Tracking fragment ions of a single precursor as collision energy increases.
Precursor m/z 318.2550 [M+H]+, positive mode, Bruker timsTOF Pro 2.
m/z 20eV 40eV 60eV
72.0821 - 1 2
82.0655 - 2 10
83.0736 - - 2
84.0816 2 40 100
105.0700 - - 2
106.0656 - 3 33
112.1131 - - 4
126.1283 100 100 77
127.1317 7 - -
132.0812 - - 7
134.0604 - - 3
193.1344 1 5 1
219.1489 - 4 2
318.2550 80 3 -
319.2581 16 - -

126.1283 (C8H16N+) rules the low-energy spectrum, and 84.0816 (C5H10N+) rules the high-energy one.
Fragments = 126.1283 C8H16N+; 106.0656 C7H8N+; 84.0816 C5H10N+
Formula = C19H31N3O
Smiles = CC(C)NC(=O)Cc1ccc(NC2CCN(C(C)C)CC2)cc1
